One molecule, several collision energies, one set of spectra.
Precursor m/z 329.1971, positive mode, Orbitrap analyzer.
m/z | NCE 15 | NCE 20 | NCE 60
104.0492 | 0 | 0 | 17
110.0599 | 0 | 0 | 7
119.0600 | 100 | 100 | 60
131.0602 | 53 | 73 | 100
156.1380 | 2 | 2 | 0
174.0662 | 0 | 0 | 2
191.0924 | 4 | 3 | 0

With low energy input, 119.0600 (C7H7N2+) is the prominent product ion; with high energy input, 131.0602 (C8H7N2+) is.
{"adduct": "[M+H]+", "fragments": "131.0602 C8H7N2+, 119.0600 C7H7N2+", "formula": "C18H24N4O2", "smiles": "N(Cc1cnn2ccccc12)C(=O)NC1CCOC2(CCCC2)C1"}
